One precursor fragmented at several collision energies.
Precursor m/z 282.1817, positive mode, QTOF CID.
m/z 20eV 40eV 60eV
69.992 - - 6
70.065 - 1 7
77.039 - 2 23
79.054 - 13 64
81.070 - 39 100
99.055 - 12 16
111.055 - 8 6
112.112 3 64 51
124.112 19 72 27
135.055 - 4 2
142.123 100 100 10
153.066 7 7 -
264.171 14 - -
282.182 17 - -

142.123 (C8H16NO+) rules the low-energy spectrum, and 81.070 (C6H9+) rules the high-energy one.
Q: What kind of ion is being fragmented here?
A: [M+H]+
Q: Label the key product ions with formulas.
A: 264.171 C14H22N3O2+; 142.123 C8H16NO+; 124.112 C8H14N+; 112.112 C7H14N+; 99.055 C4H7N2O+; 81.070 C6H9+; 79.054 C6H7+
Q: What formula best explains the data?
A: C14H23N3O3
Q: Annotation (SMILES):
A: Cc1cc(NC(=O)CCN(C)CC2(O)CCCC2)no1
